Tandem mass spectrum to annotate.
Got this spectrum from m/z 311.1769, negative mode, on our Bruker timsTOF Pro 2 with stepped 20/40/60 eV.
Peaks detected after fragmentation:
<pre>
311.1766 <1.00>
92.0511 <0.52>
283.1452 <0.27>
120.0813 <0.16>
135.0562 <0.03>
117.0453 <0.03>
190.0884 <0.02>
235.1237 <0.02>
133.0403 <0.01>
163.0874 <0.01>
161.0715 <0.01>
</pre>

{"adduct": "[M-H]-", "neutral_losses": "C2H4 (ethylene) to 283.1452", "formula": "C19H24N2O2", "groups": "amide, alcohol, benzene ring", "smiles": "c1c[nH]c(C2CCC2)c1C(=O)NC(CO)Cc1cccc(C)c1"}
